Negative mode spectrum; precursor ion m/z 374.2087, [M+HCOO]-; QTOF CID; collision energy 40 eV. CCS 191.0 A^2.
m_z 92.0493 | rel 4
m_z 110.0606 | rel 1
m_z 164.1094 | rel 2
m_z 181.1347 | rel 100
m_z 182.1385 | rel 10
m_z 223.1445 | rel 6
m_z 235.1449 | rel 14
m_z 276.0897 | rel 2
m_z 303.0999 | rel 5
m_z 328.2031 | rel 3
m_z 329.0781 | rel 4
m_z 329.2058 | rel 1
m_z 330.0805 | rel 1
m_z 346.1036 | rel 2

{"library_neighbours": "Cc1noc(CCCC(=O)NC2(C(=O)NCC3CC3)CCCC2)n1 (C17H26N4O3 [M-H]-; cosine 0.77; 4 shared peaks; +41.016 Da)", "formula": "C19H27N3O2", "fragments": "328.2031 C19H26N3O2-; 235.1449 C13H19N2O2-; 223.1445 C12H19N2O2-; 181.1347 C10H17N2O-; 92.0493 C6H6N-", "name": "N-(cyclopropylmethyl)-1-[4-(pyridin-2-yl)butanamido]cyclopentane-1-carboxamide", "smiles": "O=C(CCCc1ccccn1)NC1(C(=O)NCC2CC2)CCCC1"}
